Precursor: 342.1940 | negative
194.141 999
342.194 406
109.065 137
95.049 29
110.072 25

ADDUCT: [M-H]-
FORMULA: C18H25N5O2
PRECURSOR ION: C18H24N5O2-
GROUPS: amide; methoxy; tertiary amine; benzene ring; piperazine
SMILES: CCc1nc(CN2CCN(C(=O)Cc3ccc(OC)cc3)CC2)n[nH]1
INSTRUMENT: Bruker timsTOF Pro 2
COLLISION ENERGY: stepped 20/40/60 eV
CCS: 190.5
